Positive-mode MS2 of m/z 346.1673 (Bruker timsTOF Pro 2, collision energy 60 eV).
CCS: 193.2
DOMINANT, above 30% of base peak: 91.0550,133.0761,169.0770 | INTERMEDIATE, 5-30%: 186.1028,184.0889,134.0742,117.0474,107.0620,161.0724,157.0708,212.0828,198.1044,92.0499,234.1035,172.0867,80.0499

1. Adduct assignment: [M+H]+
2. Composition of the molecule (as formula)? C20H19N5O
3. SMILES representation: Oc1nc(C2CC2)nc2c1CN(c1ccnc(Cc3ccccc3)n1)C2
4. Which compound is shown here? 6-(2-benzylpyrimidin-4-yl)-2-cyclopropyl-5H,6H,7H-pyrrolo[3,4-d]pyrimidin-4-ol
